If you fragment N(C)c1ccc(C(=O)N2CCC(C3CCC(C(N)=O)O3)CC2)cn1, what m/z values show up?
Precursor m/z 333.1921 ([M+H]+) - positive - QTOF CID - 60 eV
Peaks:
[
137.071 : 71
135.056 : 1000
107.061 : 284
106.029 : 23
80.050 : 636
78.035 : 37
]
